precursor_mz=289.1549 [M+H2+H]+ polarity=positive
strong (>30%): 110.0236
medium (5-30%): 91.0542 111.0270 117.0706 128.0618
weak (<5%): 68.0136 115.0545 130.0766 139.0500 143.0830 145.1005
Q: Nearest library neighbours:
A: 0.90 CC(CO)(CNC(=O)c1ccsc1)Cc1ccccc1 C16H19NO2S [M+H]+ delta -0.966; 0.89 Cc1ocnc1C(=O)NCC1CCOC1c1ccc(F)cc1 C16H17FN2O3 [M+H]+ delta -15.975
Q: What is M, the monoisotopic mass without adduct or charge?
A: 286.1317
Q: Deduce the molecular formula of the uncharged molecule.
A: C16H18N2O3
Q: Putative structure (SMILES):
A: Cc1ocnc1C(=O)NCC1CCOC1c1ccccc1
Q: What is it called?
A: 5-methyl-N-{[(2R,3S)-2-phenyloxolan-3-yl]methyl}-1,3-oxazole-4-carboxamide
Q: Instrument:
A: Bruker timsTOF Pro 2
Q: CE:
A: 40 eV
Q: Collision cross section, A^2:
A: 164.3
